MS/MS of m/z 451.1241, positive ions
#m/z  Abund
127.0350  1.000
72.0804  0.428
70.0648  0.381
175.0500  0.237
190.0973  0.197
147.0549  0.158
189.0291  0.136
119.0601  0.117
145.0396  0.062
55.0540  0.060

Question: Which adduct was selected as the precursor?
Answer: [M+H]+
Question: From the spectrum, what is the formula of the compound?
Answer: C20H20F2N4O4S
Question: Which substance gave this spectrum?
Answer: N-[(2,5-DIFLUOROPHENYL)METHYL]-2-METHYL-5-[4-(PYRROLIDINE-1-CARBONYL)-1H-PYRAZOL-5-YL]FURAN-3-SULFONAMIDE
Question: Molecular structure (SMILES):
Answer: Cc1oc(-c2[nH]ncc2C(=O)N2CCCC2)cc1S(=O)(=O)NCc1cc(F)ccc1F
Question: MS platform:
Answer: Orbitrap ID-X
Question: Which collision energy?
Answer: NCE 60
